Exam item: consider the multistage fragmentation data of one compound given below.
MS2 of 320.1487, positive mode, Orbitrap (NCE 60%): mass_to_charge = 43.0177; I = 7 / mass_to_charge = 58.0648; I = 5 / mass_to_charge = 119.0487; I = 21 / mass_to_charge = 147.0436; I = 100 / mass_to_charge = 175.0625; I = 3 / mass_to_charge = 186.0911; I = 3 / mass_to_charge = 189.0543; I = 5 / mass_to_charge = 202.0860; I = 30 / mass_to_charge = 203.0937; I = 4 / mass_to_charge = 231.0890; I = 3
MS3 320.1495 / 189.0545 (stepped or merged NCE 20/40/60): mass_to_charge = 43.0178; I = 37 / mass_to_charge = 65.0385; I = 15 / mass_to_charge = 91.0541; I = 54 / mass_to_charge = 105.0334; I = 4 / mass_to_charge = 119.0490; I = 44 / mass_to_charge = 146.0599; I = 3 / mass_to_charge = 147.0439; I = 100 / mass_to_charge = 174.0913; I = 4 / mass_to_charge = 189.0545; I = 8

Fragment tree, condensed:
C17H22NO5+, minus C6H13NO2 gives C11H9O3+
adduct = [M+H]+
formula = C17H21NO5
smiles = CCOCCCN1C(=O)C(O)=C(C(C)=O)C1c1ccc(O)cc1
